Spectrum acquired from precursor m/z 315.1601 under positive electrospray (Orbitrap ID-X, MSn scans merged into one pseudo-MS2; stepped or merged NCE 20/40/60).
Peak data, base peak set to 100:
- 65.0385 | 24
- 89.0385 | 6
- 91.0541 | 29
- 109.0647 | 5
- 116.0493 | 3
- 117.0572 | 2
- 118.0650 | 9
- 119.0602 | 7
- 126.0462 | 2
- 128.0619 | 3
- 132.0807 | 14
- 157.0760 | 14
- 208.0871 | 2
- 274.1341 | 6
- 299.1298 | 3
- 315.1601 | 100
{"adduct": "[M+H]+", "candidate_formulas": "C20H18N4 (-1.0 ppm), C13H24F2O6 (-4.0 ppm), C17H19FN4O (-4.7 ppm); 19 CHNOPSFCl formulas within 5 ppm", "formula": "C20H18N4", "precursor_ion": "C20H19N4+", "fragments": "91.0541 C7H7+, 89.0385 C7H5+", "smiles": "Cc1ccc(-c2nnc(C)c3nn(-c4ccc(C)cc4)cc23)cc1"}
